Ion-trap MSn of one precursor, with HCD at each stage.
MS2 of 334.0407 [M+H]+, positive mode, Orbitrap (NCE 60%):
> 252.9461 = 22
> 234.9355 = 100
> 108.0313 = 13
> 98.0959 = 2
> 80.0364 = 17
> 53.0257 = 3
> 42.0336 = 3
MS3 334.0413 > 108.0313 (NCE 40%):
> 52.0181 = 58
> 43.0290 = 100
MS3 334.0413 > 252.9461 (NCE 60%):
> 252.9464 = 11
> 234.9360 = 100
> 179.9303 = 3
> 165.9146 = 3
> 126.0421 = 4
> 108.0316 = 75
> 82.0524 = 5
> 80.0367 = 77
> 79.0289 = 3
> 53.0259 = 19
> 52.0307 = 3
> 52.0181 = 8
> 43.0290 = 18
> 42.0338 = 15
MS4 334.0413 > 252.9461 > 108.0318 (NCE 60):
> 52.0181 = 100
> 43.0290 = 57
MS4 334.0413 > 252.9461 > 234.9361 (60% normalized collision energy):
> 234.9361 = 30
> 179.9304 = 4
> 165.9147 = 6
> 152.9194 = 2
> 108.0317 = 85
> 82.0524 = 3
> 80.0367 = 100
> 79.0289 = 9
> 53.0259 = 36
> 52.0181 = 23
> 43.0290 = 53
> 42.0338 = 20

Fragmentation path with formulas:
C11H17IN3O+ -(C6H13IN)-> C5H4N2O+
{"formula": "C11H16IN3O", "smiles": "Ic1cn(C)nc1C(=O)N1CCCC(C)C1", "name": "(4-iodo-1-methyl-1H-pyrazol-3-yl)(3-methylpiperidin-1-yl)methanone"}
